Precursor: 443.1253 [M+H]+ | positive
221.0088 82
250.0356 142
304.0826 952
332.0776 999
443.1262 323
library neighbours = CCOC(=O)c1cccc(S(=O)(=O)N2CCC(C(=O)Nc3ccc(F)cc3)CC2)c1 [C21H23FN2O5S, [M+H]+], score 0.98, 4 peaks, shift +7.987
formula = C20H21F3N2O4S
precursor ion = C20H22F3N2O4S+
rdbe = 10
smiles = O=C(Nc1ccc(F)cc1)C1CCN(S(=O)(=O)c2ccc(OCC(F)F)cc2)CC1
instrument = Bruker timsTOF Pro 2
collision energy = 20 eV
ccs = 201.2
